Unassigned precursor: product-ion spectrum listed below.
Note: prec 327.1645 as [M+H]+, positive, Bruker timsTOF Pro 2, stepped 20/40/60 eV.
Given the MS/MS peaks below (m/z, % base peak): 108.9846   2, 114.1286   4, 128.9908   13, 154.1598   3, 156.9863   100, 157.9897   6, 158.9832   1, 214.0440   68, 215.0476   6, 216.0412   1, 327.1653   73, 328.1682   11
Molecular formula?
C17H24ClFN2O
Candidate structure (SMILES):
CC1CC(C)CN(CC(C)NC(=O)c2ccc(Cl)cc2F)C1
